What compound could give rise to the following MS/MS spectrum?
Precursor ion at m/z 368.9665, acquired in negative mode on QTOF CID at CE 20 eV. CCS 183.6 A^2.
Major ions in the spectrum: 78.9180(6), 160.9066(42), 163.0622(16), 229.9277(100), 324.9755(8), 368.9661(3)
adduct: [M-H]-
neutral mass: 369.9735
precursor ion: C12H10BrN4O3S-
formula: C12H11BrN4O3S
groups: carboxylic acid; amide; thiophene; aryl bromide
smiles: Cc1nnc2n1CC(C(=O)O)N(C(=O)c1sccc1Br)C2
